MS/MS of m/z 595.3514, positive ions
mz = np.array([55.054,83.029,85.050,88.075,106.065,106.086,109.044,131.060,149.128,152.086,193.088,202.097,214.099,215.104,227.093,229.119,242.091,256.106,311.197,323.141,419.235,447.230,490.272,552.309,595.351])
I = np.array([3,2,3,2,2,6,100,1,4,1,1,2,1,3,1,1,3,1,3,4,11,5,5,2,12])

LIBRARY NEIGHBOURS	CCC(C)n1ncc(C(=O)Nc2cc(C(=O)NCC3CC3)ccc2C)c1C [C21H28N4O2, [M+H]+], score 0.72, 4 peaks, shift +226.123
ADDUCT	[M+H]+
FORMULA	C31H43FN8O3
PRECURSOR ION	C31H44FN8O3+
FRAGMENTS	419.235 C24H28FN6+; 109.044 C7H6F+; 106.086 C4H12NO2+
RDBE	14
SMILES	NCCOCCOCCNC(=O)Cc1ccc(Nc2nc(NCc3ccc(F)cc3)nc(NCC3CCCCC3)n2)cc1
NAME	AP-III-a4
INSTRUMENT	Orbitrap ID-X
COLLISION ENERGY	stepped or merged NCE 20/45/60
